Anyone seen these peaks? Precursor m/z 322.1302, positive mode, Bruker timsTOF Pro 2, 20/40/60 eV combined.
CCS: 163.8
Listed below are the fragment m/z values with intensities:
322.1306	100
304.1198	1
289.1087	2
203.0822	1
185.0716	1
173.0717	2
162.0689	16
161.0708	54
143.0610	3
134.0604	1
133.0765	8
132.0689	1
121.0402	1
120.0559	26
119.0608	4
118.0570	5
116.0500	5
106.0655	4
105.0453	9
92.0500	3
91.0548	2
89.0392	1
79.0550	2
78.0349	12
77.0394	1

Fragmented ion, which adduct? [M+H]+
Mass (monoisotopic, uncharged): 321.1226
What's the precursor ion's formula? C17H16N5O2+
Major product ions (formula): 161.0708 C9H9N2O+; 133.0765 C8H9N2+; 120.0559 C6H6N3+; 119.0608 C7H7N2+; 116.0500 C8H6N+; 106.0655 C7H8N+; 105.0453 C6H5N2+; 78.0349 C5H4N+
Annotation, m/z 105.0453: C6H5N2+
What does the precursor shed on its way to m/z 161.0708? C8H7N3O
Identify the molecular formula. C17H15N5O2
Degrees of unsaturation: 13
Contained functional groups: nitrile, pyridine
Structure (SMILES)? Cc1[nH]c(=O)c(C#N)c(C)c1CCc1nc(-c2ccccn2)no1
